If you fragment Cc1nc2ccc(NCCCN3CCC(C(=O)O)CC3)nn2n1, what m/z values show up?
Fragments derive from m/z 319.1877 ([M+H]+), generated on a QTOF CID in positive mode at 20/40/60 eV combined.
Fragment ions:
93.0453 32
121.0515 30 C5H5N4+
121.0768 96
134.0593 20
135.0671 80 C6H7N4+
142.0869 61 C7H12NO2+
162.0781 985 C7H8N5+
170.1179 24 C9H16NO2+
190.1096 999 C9H12N5+
301.1777 25 C15H21N6O+
319.1882 903 C15H23N6O2+
Collision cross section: 170.6
